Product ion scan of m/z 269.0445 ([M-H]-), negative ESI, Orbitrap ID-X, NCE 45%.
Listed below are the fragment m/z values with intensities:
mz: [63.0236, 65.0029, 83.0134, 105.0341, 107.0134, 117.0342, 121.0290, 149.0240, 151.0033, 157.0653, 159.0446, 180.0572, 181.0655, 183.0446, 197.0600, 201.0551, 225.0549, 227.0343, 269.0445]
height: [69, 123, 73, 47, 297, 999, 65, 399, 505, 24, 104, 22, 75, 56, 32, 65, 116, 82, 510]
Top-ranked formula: C15H10O5
Which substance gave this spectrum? apigenin
Annotated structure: O=c1cc(-c2ccc(O)cc2)oc2cc(O)cc(O)c12
